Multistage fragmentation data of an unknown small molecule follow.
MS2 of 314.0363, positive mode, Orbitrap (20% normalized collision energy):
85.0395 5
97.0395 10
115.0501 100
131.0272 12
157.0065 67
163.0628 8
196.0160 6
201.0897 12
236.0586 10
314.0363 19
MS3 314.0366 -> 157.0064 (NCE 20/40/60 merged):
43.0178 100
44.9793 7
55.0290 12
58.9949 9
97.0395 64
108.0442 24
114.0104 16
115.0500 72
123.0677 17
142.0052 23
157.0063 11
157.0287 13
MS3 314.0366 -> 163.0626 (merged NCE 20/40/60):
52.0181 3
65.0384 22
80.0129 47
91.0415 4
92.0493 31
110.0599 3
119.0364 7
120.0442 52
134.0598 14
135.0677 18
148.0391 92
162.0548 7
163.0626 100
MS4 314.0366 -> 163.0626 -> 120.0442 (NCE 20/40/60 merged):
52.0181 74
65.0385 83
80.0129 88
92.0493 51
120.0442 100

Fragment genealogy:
C12H13ClN3O3S+ -(C7H8ClNO)-> C5H5N2O2S+
So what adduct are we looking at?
[M+H]+
State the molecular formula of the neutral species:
C12H12ClN3O3S
Canonical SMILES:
COc1ccc(NC(=O)CSc2nnc(C)o2)cc1Cl
